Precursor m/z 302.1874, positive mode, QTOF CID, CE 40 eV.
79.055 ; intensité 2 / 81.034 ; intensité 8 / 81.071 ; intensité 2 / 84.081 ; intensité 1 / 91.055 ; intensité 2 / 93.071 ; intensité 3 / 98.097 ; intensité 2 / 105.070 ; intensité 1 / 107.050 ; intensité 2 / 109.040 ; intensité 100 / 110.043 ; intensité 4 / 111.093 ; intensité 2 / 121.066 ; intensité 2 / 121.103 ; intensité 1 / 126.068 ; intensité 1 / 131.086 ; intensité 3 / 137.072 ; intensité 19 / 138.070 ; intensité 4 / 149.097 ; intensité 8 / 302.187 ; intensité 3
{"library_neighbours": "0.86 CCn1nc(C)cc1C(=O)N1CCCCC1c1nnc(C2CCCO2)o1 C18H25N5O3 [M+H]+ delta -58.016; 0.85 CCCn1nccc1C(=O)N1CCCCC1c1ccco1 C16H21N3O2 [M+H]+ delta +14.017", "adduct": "[M+H]+", "candidate_formulas": "C10H23N9S (+1.4 ppm), C17H23N3O2 (+3.6 ppm), C14H27ClF3N (+5.7 ppm), C12H23F4N3O (+8.0 ppm); 17 CHNOPSFCl formulas within 10 ppm", "formula": "C17H23N3O2", "fragments": "149.097 C10H13O+; 137.072 C7H9N2O+; 131.086 C10H11+; 109.040 C5H5N2O+; 81.034 C5H5O+", "smiles": "c1c(C)nn(CC)c1C(=O)N1CCC(C)CC1c1ccco1"}
